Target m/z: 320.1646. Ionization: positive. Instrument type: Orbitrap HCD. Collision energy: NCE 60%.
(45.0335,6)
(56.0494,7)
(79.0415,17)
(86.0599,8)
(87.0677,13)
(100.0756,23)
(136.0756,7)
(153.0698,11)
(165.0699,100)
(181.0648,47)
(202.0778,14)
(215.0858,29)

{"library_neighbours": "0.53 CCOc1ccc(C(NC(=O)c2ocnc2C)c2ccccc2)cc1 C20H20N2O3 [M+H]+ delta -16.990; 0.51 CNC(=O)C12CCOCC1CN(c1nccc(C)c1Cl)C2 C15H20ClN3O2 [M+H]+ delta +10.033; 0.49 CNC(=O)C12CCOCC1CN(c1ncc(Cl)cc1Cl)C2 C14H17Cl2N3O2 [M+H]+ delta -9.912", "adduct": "[M+H]+", "formula": "C21H21NO2", "fragments": "215.0858 C17H11+, 202.0778 C16H10+, 181.0648 C13H9O+, 165.0699 C13H9+, 153.0698 C12H9+, 100.0756 C5H10NO+, 87.0677 C4H9NO+, 79.0415 C5H5N+", "diagnostic_ions": "100.0756 = methylene-morpholinium", "smiles": "OC1(CC#CCN2CCOCC2)c2ccccc2-c2ccccc21"}
